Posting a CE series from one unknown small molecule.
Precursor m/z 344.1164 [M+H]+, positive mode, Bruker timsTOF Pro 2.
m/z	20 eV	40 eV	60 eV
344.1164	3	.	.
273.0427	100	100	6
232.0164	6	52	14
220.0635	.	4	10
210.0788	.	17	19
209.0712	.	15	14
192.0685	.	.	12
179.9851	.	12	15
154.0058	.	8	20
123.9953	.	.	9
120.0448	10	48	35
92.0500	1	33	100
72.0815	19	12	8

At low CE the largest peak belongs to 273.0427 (C14H10ClN2O2+); by high CE, 92.0500 (C6H6N+) is largest.
- Note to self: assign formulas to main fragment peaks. 273.0427 C14H10ClN2O2+, 232.0164 C12H7ClNO2+, 209.0712 C13H9N2O+, 192.0685 C13H8N2+, 179.9851 C8H3ClNO2+, 154.0058 C7H5ClNO+, 120.0448 C7H6NO+, 92.0500 C6H6N+
- Deduce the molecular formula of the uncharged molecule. C18H18ClN3O2
- Please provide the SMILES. Cc1ncccc1C(=O)Nc1cc(Cl)ccc1C(=O)N1CCCC1
- What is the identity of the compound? N-[5-chloro-2-(pyrrolidine-1-carbonyl)phenyl]-2-methylpyridine-3-carboxamide
